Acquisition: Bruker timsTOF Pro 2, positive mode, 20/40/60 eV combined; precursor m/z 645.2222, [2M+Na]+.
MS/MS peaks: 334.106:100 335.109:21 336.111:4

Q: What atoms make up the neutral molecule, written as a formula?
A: C18H17NO4
